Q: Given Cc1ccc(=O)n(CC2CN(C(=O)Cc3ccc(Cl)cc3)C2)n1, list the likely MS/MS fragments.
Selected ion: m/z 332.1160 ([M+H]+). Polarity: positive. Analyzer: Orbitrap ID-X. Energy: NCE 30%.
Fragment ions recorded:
s (>30%):
163.086 [C9H11N2O+] / 181.097 / 70.065 [C4H8N+] / 222.068 [C12H13ClNO+] / 111.055 [C5H7N2O+]
m (5-30%):
332.116 [C17H19ClN3O2+] / 151.086 [C8H11N2O+] / 135.091 [C8H11N2+]
